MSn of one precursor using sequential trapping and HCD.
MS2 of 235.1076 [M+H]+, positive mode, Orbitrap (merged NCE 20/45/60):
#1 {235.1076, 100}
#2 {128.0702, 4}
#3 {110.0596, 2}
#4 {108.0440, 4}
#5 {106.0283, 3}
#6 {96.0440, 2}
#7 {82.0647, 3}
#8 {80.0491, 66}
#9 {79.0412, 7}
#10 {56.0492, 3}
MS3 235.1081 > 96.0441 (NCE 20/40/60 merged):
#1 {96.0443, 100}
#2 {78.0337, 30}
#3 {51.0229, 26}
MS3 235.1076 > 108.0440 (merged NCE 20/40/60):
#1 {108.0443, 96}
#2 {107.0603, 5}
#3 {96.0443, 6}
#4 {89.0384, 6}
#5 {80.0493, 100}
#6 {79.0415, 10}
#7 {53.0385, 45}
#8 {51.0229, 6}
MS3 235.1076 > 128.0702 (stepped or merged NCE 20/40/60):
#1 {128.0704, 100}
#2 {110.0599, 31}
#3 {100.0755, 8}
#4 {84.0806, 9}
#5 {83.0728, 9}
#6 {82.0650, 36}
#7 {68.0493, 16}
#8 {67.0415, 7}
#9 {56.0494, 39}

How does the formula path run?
C12H15N2O3+ -(C7H9NO2)-> C5H6NO+
C12H15N2O3+ -(C6H9NO2)-> C6H6NO+
C12H15N2O3+ -(C6H5NO)-> C6H10NO2+
Assigned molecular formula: C12H14N2O3. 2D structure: O=C(O)C1CCCN(C(=O)c2ccncc2)C1.
